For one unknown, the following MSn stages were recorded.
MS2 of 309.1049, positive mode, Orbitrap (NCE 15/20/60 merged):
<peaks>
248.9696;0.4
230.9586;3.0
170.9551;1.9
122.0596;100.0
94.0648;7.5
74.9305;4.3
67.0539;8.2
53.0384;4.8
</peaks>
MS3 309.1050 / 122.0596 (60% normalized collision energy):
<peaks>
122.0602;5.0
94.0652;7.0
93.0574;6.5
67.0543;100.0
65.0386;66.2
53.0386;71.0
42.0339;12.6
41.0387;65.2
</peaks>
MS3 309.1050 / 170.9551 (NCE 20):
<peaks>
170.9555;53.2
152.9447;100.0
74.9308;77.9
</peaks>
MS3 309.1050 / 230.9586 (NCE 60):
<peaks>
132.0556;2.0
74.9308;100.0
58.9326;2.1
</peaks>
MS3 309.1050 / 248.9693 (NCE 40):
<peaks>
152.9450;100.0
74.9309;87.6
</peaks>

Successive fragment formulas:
C15H15F2N2O3+, minus C8H7F2NO2 gives C7H8NO+
Adduct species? [M+H]+
Molecular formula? C15H14F2N2O3
SMILES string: c1(F)ccc(F)cc1C(NC(=O)c1cc(C)[nH]c1C)C(=O)O
